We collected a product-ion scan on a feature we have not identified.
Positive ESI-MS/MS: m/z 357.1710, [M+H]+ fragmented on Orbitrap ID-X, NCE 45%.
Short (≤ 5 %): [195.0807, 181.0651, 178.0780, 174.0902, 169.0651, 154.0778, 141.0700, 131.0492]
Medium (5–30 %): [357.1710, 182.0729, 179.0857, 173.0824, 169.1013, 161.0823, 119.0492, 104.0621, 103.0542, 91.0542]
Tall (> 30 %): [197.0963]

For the [M+H]+ case the neutral comes to 357.1710 - 1.0073 = 356.1637 Da.
Candidate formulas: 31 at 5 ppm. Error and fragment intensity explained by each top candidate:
C22H20N4O 0.0 ppm, 100%
C12H18F2N10O +1.2 ppm, 100%
C19H21FN4O2 -3.2 ppm, 100%
C21H24O5 +3.8 ppm, 90%
C20H25N2O2P -4.6 ppm, 90%
Tie-break: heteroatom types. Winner C22H20N4O (0.0 ppm, RDBE 15); runner-up C12H18F2N10O needs more element kinds.
Fragment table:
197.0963 C14H13O+, loss of C8H8N4
179.0857 C14H11+, loss of C8H10N4O
161.0823 C8H9N4+, loss of C14H12O
119.0492 C8H7O+, loss of C14H14N4
91.0542 C7H7+, loss of C15H14N4O; benzyl/tropylium
Substructure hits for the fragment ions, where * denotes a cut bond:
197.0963 *CCc1ccc(Oc2ccccc2)cc1
161.0823 *Nc1ncnc2ccc(N)cc12
119.0492 *CCc1ccc(O*)cc1
91.0542 *Cc1ccc(*)cc1
Compound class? Diphenylethers
Record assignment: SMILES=Nc1ccc2ncnc(NCCc3ccc(Oc4ccccc4)cc3)c2c1; formula=C22H20N4O
